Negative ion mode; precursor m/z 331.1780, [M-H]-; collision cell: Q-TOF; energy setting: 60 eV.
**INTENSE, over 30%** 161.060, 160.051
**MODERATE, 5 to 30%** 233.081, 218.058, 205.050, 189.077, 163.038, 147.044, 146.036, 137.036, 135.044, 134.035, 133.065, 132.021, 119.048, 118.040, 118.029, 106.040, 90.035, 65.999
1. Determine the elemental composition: C17H24N4O3
2. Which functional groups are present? ester, tertiary amine, pyrazole, pyrimidine
3. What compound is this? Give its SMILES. CCOC(=O)c1c(C)nn2c(=O)cc(CN(C)C(C)C3CC3)[nH]c12
